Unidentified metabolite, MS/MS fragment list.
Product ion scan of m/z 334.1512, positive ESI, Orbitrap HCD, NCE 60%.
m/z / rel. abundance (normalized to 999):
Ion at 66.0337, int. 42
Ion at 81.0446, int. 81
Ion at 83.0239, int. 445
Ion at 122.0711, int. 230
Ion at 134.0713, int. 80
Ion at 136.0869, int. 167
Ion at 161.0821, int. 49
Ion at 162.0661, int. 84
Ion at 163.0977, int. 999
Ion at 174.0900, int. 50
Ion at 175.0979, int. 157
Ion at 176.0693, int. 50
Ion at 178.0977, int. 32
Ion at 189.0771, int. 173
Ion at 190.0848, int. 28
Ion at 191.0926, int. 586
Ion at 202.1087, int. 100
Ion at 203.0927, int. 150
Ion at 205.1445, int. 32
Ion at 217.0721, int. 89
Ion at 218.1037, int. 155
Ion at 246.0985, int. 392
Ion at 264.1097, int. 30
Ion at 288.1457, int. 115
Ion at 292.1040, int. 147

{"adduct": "[M+H]+", "formula": "C15H19N5O4", "groups": "carboxylic acid, imidazole, pyrimidine", "smiles": "Cc1c(C)n2c3c(=O)n(CC(=O)O)c(=O)n(C)c3nc2n1C(C)C"}
